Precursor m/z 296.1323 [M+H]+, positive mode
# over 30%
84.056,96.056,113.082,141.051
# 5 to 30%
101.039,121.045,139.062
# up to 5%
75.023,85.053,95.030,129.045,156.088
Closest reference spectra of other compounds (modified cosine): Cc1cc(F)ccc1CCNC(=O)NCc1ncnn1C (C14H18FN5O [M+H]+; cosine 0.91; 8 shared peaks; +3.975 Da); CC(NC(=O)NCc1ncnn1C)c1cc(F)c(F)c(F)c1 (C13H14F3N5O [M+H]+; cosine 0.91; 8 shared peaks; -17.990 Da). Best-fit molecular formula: C13H15F2N5O. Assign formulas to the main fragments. 141.051 C8H7F2+; 139.062 C5H7N4O+; 121.045 C8H6F+; 113.082 C4H9N4+; 101.039 C8H5+; 96.056 C4H6N3+; 84.056 C3H6N3+; 75.023 C6H3+. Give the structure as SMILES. CC(NC(=O)NCc1ncnn1C)c1ccc(F)cc1F. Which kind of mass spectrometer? Bruker timsTOF Pro 2. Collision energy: 20/40/60 eV combined. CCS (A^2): 166.7.
